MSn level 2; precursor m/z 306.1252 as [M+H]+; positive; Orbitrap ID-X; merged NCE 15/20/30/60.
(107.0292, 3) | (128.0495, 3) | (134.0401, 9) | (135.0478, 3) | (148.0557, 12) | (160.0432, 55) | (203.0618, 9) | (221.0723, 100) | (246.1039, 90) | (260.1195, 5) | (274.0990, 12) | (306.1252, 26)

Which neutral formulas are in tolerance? C15H16FN3O3 (+1.2 ppm), C12H21Cl2N5 (+1.7 ppm), C9H22Cl2FN5O (-2.0 ppm), C12H20ClF4NO (+3.2 ppm); 21 CHNOPSFCl formulas within 5 ppm
What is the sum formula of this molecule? C15H16FN3O3
Give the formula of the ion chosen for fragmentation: C15H17FN3O3+
Which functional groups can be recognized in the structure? ester; amide; methoxy; benzene ring; pyrazole; aryl fluoride
Proposed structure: COC(=O)C(C)NC(=O)c1cc(C)n(-c2cccc(F)c2)n1
So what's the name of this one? methyl (2S)-2-{[1-(3-fluorophenyl)-5-methyl-1H-pyrazol-3-yl]formamido}propanoate
